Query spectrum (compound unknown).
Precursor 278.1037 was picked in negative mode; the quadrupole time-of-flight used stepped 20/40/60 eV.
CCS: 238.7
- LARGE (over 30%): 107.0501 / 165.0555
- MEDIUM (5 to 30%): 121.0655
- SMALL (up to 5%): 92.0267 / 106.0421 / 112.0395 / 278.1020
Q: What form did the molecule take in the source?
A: [M-H]-
Q: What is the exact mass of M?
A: 279.1107
Q: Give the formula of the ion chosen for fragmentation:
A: C14H16NO5-
Q: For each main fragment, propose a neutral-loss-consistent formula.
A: 121.0655 C8H9O-; 107.0501 C7H7O-
Q: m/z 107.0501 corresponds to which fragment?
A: C7H7O-
Q: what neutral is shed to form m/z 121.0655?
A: C6H7NO4
Q: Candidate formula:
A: C14H17NO5
Q: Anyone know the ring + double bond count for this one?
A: 7
Q: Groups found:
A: carboxylic acid; amide; benzene ring; morpholine
Q: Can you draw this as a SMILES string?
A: Cc1cccc(OCC(=O)N2CCOCC2C(=O)O)c1
Q: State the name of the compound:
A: 4-[2-(3-methylphenoxy)acetyl]morpholine-3-carboxylic acid
